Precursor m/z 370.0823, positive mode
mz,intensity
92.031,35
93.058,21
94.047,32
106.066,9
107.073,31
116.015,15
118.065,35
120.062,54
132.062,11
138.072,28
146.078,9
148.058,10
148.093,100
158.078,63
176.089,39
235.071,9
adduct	[M+H]+
candidate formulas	C13H21ClNO7P (+1.6 ppm), C15H17Cl2N5O2 (-2.5 ppm), C11H17F2N5O3S2 (+2.5 ppm), C13H16Cl2F3N5 (+4.2 ppm), C8H19Cl2F2N7OS (+9.0 ppm); 138 CHNOPSFCl formulas within 10 ppm
formula	C11H17F2N5O3S2
fragments	176.089 C8H12F2NO+; 158.078 C8H10F2N+; 148.093 C7H12F2N+; 138.072 C8H9FN+; 132.062 C6H8F2N+; 120.062 C5H8F2N+; 94.047 C3H6F2N+; 92.031 C3H4F2N+
smiles	CS(=O)(=O)Nc1nnc(NC(=O)C2CCN(CC(F)F)CC2)s1
instrument	Bruker timsTOF Pro 2
collision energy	60 eV
ccs	182.3
